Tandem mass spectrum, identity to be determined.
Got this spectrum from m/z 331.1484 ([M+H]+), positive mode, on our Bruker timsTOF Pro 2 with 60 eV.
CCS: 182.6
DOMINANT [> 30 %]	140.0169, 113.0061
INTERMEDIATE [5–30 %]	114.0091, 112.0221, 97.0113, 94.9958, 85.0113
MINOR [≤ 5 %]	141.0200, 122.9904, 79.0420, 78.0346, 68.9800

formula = C18H22N2O2S
smiles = CC1(C)COC(c2ccccc2)CN1Cc1cc(C(N)=O)cs1
